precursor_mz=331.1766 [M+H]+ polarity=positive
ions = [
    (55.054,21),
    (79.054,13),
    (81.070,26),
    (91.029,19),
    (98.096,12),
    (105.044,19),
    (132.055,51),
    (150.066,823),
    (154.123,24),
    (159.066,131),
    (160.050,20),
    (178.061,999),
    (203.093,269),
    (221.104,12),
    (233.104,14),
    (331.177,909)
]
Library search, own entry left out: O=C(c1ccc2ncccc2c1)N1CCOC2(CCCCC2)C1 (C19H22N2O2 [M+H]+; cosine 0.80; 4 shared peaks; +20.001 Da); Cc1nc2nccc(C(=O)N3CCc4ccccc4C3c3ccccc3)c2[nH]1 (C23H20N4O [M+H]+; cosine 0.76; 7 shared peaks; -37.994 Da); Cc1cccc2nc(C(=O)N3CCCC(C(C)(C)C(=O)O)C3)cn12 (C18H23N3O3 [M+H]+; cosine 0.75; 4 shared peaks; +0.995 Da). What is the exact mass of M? 330.1692. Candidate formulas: C16H30Cl2F2 (+0.2 ppm), C17H22N4O3 (+0.4 ppm), C10H22N10OS (-1.7 ppm); 20 CHNOPSFCl formulas within 5 ppm. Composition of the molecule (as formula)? C17H22N4O3. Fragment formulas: 203.093 C10H11N4O+; 159.066 C8H7N4+; 132.055 C7H6N3+. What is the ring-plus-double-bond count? 9. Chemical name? 11-{3-methyl-3H-imidazo[4,5-b]pyridine-7-carbonyl}-3,8-dioxa-11-azaspiro[5.6]dodecane. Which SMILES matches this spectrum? Cn1cnc2c(C(=O)N3CCOCC4(CCOCC4)C3)ccnc21. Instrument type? Orbitrap ID-X. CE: NCE 20/45/60 merged.
